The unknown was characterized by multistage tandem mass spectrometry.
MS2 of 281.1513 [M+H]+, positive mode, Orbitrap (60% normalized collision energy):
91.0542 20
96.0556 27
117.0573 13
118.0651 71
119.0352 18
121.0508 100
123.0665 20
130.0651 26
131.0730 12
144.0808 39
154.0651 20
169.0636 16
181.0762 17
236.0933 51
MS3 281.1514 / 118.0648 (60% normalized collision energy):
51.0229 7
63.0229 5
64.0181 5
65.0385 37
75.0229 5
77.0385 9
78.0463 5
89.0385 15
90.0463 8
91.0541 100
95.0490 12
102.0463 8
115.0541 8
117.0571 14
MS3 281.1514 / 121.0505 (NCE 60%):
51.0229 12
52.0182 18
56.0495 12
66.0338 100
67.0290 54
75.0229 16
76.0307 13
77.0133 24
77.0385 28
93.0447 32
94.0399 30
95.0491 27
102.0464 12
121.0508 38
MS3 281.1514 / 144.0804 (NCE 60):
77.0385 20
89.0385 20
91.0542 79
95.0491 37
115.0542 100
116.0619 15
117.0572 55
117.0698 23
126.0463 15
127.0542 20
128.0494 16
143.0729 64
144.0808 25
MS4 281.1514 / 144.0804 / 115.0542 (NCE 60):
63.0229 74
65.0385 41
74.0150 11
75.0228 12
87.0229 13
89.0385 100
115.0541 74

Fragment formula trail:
C15H17N6+, minus C7H9N5 gives C8H8N+
C15H17N6+, minus C10H12N2 gives C5H5N4+
C15H17N6+, minus C5H7N5 gives C10H10N+, minus CH3N gives C9H7+
- What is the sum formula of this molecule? C15H16N6
- In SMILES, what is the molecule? C(CN)C1CN(c2ncnc3[nH]ncc23)c2ccccc21
